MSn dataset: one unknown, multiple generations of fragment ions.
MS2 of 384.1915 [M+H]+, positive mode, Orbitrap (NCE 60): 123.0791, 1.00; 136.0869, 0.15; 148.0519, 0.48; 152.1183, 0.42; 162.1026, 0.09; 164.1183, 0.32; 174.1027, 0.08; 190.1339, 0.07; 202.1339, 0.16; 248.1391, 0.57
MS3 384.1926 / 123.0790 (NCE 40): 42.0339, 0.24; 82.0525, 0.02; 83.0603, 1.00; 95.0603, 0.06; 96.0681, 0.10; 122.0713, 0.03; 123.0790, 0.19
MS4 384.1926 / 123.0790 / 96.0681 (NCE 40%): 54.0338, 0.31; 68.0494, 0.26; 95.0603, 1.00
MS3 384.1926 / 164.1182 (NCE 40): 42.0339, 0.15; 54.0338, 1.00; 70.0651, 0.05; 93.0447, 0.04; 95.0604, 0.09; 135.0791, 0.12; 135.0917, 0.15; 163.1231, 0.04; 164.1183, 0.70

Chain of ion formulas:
C21H26N3O4+, minus C15H17O4 gives C6H9N3+, minus CHN gives C5H8N2+
C21H26N3O4+, minus C12H12O4 gives C9H14N3+
formula: C21H25N3O4
smiles: CCCc1nc(C)cc(N2CC3c4cccc(OC)c4OCC3(C(=O)O)C2)n1
